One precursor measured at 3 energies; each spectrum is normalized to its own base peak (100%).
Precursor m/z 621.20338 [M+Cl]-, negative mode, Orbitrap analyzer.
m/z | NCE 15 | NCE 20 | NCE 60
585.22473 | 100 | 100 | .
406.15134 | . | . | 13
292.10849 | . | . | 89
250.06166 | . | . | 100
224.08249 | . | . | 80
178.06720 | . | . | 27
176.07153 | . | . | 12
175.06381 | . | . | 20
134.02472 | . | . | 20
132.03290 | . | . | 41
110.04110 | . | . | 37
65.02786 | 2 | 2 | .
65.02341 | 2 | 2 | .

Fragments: 585.22473 C31H30FN6O5-; 406.15134 C21H20N5O4-; 224.08249 C13H10N3O-; 178.06720 C10H9FNO-; 176.07153 C10H10NO2-; 134.02472 C7H4NO2-; 110.04110 C6H5FN-
Formula: C31H31FN6O5
Smiles: O=C(NCCN1CCOCC1)c1cc2c(Oc3ccc(NC(=O)C4(C(=O)Nc5ccc(F)cc5)CC4)cc3)ccnc2[nH]1
Name: Tyrosine kinase inhibitor
